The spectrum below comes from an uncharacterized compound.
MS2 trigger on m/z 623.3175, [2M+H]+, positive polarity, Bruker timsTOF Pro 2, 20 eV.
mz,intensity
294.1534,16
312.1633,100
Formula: C16H25NO3S
Smiles: CS(=O)(=O)c1ccc(NCCCC2CCCCC2O)cc1
